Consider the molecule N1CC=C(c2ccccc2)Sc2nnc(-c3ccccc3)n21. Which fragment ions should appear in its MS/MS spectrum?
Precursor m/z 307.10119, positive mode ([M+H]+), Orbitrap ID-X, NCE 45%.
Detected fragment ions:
msms <- data.frame(x = c(77.03837, 95.04884, 103.05394, 104.04922, 115.05401, 130.06489, 162.03699, 178.04319),
  y = c(0.39, 0.24, 0.20, 0.35, 0.63, 1.00, 0.25, 0.57))
